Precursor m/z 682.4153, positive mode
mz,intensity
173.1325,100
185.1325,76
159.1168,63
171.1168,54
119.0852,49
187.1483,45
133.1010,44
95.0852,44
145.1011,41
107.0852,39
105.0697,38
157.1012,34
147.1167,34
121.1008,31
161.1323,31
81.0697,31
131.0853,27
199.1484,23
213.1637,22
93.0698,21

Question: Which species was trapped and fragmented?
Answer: [M+NH4]+
Question: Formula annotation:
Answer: C36H56O11
Question: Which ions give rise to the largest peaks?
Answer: 185.1325 C14H17+, 173.1325 C13H17+, 171.1168 C13H15+, 159.1168 C12H15+, 119.0852 C9H11+
Question: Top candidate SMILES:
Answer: COC(=O)C1(C)CCC2(C(=O)O)CCC3(C)C(=CCC4C5(C)CC(O)C(OC6OCC(O)C(O)C6O)C(C)(CO)C5CCC43C)C2C1
Question: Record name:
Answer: Esculentoside B
Question: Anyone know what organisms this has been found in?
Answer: Phytolacca americana, Phytolacca acinosa, Phytolacca tetramera, Phytolacca thyrsiflora and others
Question: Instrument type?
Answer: Orbitrap ID-X
Question: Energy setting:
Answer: NCE 60
